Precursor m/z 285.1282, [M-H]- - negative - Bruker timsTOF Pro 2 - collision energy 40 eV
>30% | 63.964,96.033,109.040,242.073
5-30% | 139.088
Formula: C13H22N2O3S
Name: 1-[(1,1-dioxo-1lambda6-thian-4-yl)methyl]-3-(4-methylpent-1-yn-3-yl)urea
Smiles: C#CC(NC(=O)NCC1CCS(=O)(=O)CC1)C(C)C
